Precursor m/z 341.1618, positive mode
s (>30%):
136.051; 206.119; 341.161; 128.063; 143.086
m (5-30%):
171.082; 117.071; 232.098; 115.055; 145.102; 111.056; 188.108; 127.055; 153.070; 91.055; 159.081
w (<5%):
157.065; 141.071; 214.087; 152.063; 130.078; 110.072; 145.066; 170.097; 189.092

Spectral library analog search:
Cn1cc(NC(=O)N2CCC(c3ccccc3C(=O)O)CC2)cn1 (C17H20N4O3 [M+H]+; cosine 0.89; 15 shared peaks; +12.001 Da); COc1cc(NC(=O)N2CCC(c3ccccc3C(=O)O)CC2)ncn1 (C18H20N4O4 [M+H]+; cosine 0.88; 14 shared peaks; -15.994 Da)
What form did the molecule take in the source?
[M+H]+
Computed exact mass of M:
340.1535
What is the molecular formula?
C18H20N4O3
Precursor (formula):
C18H21N4O3+
Name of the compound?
2-{1-[(3-methylpyridazin-4-yl)carbamoyl]piperidin-4-yl}benzoic acid
SMILES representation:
C1(c2ccccc2C(=O)O)CCN(C(=O)Nc2ccnnc2C)CC1
Which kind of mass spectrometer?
Bruker timsTOF Pro 2
Collision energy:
stepped 20/40/60 eV
CCS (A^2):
187.9
